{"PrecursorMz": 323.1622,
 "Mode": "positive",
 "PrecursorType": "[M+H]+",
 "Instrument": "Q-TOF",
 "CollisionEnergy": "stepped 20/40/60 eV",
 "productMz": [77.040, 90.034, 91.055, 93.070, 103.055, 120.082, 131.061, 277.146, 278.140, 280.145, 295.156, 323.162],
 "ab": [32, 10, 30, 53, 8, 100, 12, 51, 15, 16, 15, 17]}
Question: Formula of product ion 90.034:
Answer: C6H4N+
Question: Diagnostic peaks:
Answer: 77.040 = phenyl
Question: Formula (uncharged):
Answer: C17H18N6O
Question: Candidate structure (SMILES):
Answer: Cc1nnnn1-c1cccc(NC(=O)c2cccc(C(C)C)n2)c1
Question: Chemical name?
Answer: N-[3-(5-methyl-1H-1,2,3,4-tetrazol-1-yl)phenyl]-6-(propan-2-yl)pyridine-2-carboxamide
